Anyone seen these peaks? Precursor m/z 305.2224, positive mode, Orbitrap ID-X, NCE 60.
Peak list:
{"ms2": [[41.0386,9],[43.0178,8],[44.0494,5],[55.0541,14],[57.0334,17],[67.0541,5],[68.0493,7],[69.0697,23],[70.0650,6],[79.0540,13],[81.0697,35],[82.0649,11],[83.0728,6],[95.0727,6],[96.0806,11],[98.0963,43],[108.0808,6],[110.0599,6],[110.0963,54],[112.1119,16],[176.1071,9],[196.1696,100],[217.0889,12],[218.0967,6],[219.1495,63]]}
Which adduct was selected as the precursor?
[M+H]+
Composition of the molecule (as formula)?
C18H28N2O2
Any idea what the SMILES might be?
C(Oc1ccncc1C)C1CCN(CC2CCCOC2)CC1
Name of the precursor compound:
3-methyl-4-({1-[(oxan-3-yl)methyl]piperidin-4-yl}methoxy)pyridine
